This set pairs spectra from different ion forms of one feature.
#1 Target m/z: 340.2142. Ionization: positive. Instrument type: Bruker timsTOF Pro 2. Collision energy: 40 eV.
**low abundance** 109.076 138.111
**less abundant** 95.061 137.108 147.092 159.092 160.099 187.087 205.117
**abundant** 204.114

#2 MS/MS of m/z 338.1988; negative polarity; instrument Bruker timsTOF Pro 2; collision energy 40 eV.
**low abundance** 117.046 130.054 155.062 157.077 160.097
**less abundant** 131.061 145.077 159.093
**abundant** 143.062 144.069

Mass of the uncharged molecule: 339.2069 from 340.2142 as [M+H]+; 339.2061 from 338.1988 as [M-H]-.
Formula:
C19H25N5O
Interpreted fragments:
from the [M-H]- precursor, 159.093 C10H11N2-; 145.077 C9H9N2-; 144.069 C9H8N2-; 143.062 C9H7N2-; 131.061 C8H7N2-
Name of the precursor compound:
2-(2-ethyl-1H-1,3-benzodiazol-1-yl)-N-[2-methyl-1-(1-methyl-1H-pyrazol-4-yl)propyl]acetamide
Suggested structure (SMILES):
O=C(Cn1c(CC)nc2ccccc21)NC(c1cnn(C)c1)C(C)C
